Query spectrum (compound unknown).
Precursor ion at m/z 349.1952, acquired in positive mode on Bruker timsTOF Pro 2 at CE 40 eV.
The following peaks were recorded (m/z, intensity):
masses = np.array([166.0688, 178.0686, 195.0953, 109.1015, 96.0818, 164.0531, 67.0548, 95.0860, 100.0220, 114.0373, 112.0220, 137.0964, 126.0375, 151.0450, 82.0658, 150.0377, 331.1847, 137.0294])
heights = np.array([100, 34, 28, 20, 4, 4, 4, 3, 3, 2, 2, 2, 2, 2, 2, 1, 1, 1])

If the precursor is [M+H]+, then M = 349.1952 - 1.0073 = 348.1879 Da.
How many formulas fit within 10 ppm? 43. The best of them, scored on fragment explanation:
C19H28N2O2S +2.2 ppm, 97%
C11H24N8O5 +2.8 ppm, 92%
C12H25FN8OS +6.7 ppm, 97%
C14H26F2N6S -8.2 ppm, 96%
C17H27F3N2S +9.2 ppm, 96%
Rather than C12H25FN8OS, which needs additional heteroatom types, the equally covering C19H28N2O2S is selected (+2.2 ppm, RDBE 7).
So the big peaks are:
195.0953 C10H15N2S+, loss of C9H14O2
178.0686 C10H12NS+, loss of C9H17NO2
166.0688 C9H12NS+, loss of C10H17NO2
164.0531 C9H10NS+, loss of C10H19NO2
109.1015 C8H13+, loss of C11H16N2O2S
96.0818 C6H10N+, loss of C13H19NO2S
67.0548 C5H7+, loss of C14H22N2O2S
Q: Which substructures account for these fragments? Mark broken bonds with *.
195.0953 *N1CCC(*)(Cc2nc(C)cs2)CC1
109.1015 *CC1CC2CCC1C2
67.0548 *C1CCC(*)C1
Compound: C1CN(C(=O)CC2CC3CCC2C3)CCC1(O)Cc1nc(C)cs1; Formula: C19H28N2O2S
